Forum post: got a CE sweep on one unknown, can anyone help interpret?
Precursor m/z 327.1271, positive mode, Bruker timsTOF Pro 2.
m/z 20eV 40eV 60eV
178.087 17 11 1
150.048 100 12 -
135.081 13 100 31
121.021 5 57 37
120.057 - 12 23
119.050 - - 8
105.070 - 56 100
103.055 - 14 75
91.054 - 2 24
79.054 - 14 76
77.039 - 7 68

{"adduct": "[M+H]+", "fragments": "150.048 C4H6F2N3O+; 121.021 C3H3F2N2O+; 103.055 C8H7+; 91.054 C7H7+; 79.054 C6H7+; 77.039 C6H5+", "formula": "C14H16F2N4O3", "smiles": "N(Cc1nc(C(F)F)no1)C(=O)NCCc1cccc(OC)c1", "name": "3-{[3-(difluoromethyl)-1,2,4-oxadiazol-5-yl]methyl}-1-[2-(3-methoxyphenyl)ethyl]urea"}
